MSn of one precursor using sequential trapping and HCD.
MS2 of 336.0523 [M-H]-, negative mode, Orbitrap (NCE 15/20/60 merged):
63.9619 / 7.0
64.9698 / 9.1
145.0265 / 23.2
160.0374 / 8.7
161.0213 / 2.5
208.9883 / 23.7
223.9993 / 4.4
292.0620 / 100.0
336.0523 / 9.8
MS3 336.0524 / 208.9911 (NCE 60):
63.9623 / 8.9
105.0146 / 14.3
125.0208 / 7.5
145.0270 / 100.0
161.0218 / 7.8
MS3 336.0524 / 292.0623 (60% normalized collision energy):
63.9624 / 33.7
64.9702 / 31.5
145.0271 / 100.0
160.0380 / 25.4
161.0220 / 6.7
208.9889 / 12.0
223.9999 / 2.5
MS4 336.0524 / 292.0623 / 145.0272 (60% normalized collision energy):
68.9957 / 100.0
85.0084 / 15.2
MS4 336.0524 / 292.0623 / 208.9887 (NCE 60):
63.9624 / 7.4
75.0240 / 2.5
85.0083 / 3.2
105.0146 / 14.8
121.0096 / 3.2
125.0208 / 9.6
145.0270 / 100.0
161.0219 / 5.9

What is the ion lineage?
C13H13F3NO4S-, minus C4H8F3N gives C9H5O4S-
C13H13F3NO4S-, minus CO2 gives C12H13F3NO2S-, minus C5H9NO2S gives C7H4F3-
C13H13F3NO4S-, minus CO2 gives C12H13F3NO2S-, minus C5H9N gives C7H4F3O2S-
FORMULA: C13H14F3NO4S
SMILES: O=C(O)CC1CCCN1S(=O)(=O)c1cccc(C(F)(F)F)c1
